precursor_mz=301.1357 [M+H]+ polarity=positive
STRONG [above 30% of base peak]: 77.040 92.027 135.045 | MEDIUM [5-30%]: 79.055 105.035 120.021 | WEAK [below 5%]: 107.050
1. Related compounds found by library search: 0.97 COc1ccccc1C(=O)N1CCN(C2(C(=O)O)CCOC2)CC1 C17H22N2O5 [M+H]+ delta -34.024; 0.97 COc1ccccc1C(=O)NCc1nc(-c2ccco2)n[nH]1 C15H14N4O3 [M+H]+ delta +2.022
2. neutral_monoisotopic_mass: 300.1274
3. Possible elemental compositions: C11H25ClN2O3S (+3.3 ppm), C17H17FN2O2 (+3.4 ppm), C17H20N2OS (-4.0 ppm), C11H19F3N2O4 (-4.2 ppm); 36 CHNOPSFCl formulas within 10 ppm
4. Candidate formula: C17H17FN2O2
5. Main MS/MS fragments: 135.045 C8H7O2+, 120.021 C7H4O2+
6. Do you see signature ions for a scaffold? 135.045 = methylenedioxybenzyl or methoxybenzoyl
7. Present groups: amide; methoxy; secondary amine; benzene ring; aryl fluoride
8. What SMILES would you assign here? COc1ccccc1C(=O)Nc1ccc2c(c1F)CCNC2
9. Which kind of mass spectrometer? Bruker timsTOF Pro 2
10. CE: 60 eV
11. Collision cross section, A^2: 181.5
